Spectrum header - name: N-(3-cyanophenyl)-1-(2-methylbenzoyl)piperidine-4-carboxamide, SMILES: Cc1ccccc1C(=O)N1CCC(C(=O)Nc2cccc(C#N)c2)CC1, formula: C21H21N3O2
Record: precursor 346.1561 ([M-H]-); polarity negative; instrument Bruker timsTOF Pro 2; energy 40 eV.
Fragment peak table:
strong (>30%): 117.0457 [C7H5N2-]
medium (5-30%): 346.1555 [C21H20N3O2-] 228.1023 [C14H14NO2-] 134.0609 [C8H8NO-] 93.0351 [C6H5O-] 91.0552 [C7H7-]
weak (<5%): 200.1086 [C13H14NO-] 202.1242 [C13H16NO-] 116.0514 [C8H6N-]
